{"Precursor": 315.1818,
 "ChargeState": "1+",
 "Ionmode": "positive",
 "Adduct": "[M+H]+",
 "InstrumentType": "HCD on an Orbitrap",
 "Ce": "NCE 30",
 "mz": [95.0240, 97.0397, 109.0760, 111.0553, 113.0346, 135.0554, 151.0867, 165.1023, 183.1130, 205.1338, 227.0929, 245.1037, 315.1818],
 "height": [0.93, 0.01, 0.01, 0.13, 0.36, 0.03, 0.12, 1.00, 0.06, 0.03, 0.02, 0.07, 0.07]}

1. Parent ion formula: C17H23N4O2+
2. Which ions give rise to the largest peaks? 245.1037 C12H13N4O2+; 165.1023 C9H13N2O+; 151.0867 C8H11N2O+; 95.0240 C4H3N2O+
3. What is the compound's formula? C17H22N4O2
4. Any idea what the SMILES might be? C1(C)CN(C(=O)c2ccnn2C(CC)CC)c2cccnc2O1
